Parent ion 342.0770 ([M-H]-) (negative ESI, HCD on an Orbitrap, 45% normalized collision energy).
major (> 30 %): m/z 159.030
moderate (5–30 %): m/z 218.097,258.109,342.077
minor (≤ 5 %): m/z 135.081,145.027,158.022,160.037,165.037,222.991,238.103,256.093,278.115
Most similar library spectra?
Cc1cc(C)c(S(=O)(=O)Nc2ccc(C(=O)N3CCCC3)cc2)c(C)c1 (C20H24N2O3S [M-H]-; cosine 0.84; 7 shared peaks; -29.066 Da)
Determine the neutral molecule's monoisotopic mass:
343.0854
Which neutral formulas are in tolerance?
C10H19Cl2F4N3O (+0.4 ppm), C12H23FNO3PS2 (+0.5 ppm), C11H17ClF3N5S (-0.7 ppm), C16H16F3NO2S (-3.2 ppm), C12H12F3N7S (+4.6 ppm); 45 CHNOPSFCl formulas within 5 ppm
Assigned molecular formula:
C16H16F3NO2S
Identify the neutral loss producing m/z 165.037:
C7H6F3NO
Which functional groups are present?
aniline nitrogen; sulfonamide; benzene ring; trifluoromethyl
SMILES:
Cc1cc(C)c(S(=O)(=O)Nc2cccc(C(F)(F)F)c2)c(C)c1
Which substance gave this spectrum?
m-3M3FBS
